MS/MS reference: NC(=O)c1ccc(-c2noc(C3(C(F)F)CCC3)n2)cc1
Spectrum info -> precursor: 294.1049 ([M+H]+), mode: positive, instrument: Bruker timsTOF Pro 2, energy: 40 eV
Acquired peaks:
# mass	rel. int.	annotation
77.021	7	C3H3F2+
85.046	15	C5H6F+
104.050	3
105.016	53
105.052	8	C5H7F2+
145.040	2
146.025	17
173.052	3	C7H7F2N2O+
201.047	3
221.053	3	C11H7F2N2O+
223.068	44	C11H9F2N2O+
248.066	3	C12H8F2N3O+
249.048	100	C12H7F2N2O2+
251.100	11	C13H13F2N2O+
266.074	17	C12H10F2N3O2+
277.079	32	C14H11F2N2O2+
Collision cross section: 176.4
